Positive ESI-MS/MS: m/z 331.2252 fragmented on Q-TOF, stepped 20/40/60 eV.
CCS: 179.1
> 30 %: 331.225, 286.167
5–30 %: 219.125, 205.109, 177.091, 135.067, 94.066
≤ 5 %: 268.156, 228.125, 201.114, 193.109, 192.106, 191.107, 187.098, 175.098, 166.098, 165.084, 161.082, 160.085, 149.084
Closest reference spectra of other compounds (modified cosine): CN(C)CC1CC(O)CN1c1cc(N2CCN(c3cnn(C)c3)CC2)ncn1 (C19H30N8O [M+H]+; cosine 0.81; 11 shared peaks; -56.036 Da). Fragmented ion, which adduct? [M+H]+. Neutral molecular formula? C17H26N6O. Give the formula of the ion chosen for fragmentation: C17H27N6O+. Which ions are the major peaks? 286.167 C15H20N5O+; 219.125 C11H15N4O+; 205.109 C10H13N4O+; 135.067 C6H7N4+; 94.066 C6H8N+. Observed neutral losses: C2H7N (dimethylamine or ethylamine) to 286.167. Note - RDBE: 8. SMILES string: CN(C)CC1CC(O)CN1c1cc(NCCn2cccc2)ncn1.
